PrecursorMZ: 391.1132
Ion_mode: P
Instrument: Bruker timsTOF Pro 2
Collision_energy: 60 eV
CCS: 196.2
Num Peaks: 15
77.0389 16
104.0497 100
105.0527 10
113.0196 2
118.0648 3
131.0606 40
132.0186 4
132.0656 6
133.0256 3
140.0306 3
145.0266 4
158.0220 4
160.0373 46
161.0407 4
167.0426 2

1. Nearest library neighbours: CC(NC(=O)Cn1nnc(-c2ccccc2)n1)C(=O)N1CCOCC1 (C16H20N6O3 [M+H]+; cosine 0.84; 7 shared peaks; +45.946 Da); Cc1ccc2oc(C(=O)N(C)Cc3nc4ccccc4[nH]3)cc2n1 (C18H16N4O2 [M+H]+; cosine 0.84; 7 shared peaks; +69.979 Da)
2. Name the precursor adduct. [M+H]+
3. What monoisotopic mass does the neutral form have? 390.1052
4. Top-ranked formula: C17H13F3N6O2
5. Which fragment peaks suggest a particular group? 77.0389 = phenyl
6. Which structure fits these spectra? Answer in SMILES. O=C(Cn1nnc(-c2ccccc2)n1)NCC(=O)Nc1ccc(F)c(F)c1F
